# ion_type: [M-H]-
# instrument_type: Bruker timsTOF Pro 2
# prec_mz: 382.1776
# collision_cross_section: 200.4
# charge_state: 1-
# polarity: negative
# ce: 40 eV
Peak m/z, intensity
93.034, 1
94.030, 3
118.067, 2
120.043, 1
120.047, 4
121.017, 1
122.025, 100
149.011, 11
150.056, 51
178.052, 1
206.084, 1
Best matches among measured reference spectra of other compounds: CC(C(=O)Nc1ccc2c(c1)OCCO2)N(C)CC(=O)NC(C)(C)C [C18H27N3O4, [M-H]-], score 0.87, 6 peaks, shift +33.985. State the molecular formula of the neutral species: C21H25N3O4. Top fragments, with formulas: 150.056 C8H8NO2-; 149.011 C7H3NO3-; 122.025 C6H4NO2-; 120.047 C7H6NO-; 94.030 C5H4NO-. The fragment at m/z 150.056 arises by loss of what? C13H16N2O2. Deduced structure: CNC(=O)c1ccc(CN(C)C(C)C(=O)Nc2ccc3c(c2)OCCO3)cc1.
